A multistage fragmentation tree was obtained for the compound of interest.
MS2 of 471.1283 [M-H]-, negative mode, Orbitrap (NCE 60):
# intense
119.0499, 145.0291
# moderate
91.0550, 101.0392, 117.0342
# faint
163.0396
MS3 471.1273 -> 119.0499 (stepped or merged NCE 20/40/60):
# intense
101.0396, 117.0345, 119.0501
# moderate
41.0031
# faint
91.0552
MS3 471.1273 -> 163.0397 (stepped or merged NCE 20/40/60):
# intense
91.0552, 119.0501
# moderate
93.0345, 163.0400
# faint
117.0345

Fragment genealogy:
C24H23O10- -(C16H16O9)-> C8H7O-
C24H23O10- -(C15H16O7)-> C9H7O3-
Neutral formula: C24H24O10. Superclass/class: Lipids and lipid-like molecules > Fatty Acyls > Fatty acyl glycosides. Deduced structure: O=C(C=Cc1ccc(O)cc1)OCC1OC(OC(=Cc2ccccc2)C(=O)O)C(O)C(O)C1O.
